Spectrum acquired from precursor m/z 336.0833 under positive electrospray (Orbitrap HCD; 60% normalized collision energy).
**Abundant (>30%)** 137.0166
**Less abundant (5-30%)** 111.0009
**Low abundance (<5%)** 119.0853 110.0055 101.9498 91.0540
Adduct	[M+H]+
Neutral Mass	335.0762
Precursor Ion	C15H18N3O2S2+
Fragments	137.0166 C6H5N2S+
Formula	C15H17N3O2S2
Rdbe	9
Name	N-({imidazo[2,1-b][1,3]thiazol-6-yl}methyl)-2,4,6-trimethylbenzene-1-sulfonamide
Smiles	Cc1cc(C)c(S(=O)(=O)NCc2cn3ccsc3n2)c(C)c1
